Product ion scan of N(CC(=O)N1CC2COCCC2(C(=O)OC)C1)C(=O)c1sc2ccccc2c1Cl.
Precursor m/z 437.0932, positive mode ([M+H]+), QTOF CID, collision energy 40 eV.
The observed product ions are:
30-100%: 194.9672 [C9H4ClOS+], 186.1132 [C9H16NO3+], 126.0921 [C7H12NO+] | 5-30%: 154.0868 [C8H12NO2+] | 0-5%: 251.9883 [C11H7ClNO2S+], 223.9937 [C10H7ClNOS+], 198.1133 [C10H16NO3+], 97.0652 [C6H9O+]
